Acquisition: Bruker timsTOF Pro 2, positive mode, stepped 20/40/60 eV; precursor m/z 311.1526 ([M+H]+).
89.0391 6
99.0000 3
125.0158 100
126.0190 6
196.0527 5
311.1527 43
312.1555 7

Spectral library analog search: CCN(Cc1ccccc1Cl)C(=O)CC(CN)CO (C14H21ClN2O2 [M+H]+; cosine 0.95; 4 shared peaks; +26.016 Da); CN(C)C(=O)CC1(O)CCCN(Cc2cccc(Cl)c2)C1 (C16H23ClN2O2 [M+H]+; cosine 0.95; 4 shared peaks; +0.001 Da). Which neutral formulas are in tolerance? C12H24FN2O4P (-1.4 ppm), C16H23ClN2O2 (+1.7 ppm), C15H28Cl2O2 (-4.2 ppm); 32 CHNOPSFCl formulas within 10 ppm. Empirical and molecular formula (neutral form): C16H23ClN2O2. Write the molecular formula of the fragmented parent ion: C16H24ClN2O2+. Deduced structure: CCN(Cc1cccc(Cl)c1)C(=O)NCC1(CC)COC1. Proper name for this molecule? 1-[(3-chlorophenyl)methyl]-1-ethyl-3-[(3-ethyloxetan-3-yl)methyl]urea.
